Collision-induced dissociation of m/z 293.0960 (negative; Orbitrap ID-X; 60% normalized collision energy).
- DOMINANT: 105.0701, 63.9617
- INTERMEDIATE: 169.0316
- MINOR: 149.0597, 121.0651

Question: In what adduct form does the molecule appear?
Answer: [M-H]-
Question: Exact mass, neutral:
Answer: 294.1038
Question: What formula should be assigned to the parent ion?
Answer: C14H17N2O3S-
Question: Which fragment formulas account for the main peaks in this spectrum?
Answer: 169.0316 C8H9O2S-; 105.0701 C8H9-; 63.9617 O2S-
Question: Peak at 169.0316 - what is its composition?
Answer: C8H9O2S-
Question: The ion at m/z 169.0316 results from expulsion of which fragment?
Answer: C6H8N2O
Question: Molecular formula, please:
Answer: C14H18N2O3S
Question: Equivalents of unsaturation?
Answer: 7
Question: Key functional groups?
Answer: sulfonamide; benzene ring
Question: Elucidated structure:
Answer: Cc1ccc(S(=O)(=O)Nc2cc(C(C)C)on2)c(C)c1
